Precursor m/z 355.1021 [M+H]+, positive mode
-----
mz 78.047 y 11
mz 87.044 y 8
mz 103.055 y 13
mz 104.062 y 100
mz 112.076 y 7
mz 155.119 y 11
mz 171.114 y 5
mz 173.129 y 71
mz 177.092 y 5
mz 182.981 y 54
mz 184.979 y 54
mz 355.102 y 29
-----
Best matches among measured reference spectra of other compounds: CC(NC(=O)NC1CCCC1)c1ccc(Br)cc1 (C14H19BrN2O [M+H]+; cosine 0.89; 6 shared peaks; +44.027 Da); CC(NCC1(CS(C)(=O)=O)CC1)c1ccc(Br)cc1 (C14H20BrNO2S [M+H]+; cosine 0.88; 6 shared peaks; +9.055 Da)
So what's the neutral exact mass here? 354.0943
Which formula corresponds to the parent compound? C16H23BrN2O2
For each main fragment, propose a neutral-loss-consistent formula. 182.981 C8H8Br+, 173.129 C8H17N2O2+, 104.062 C8H8+
Structural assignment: CC(c1ccc(Br)cc1)N1CCN(CCCC(=O)O)CC1
Compound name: 4-{4-[1-(4-bromophenyl)ethyl]piperazin-1-yl}butanoic acid
MS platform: Bruker timsTOF Pro 2
Which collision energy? 20/40/60 eV combined
CCS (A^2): 180.1
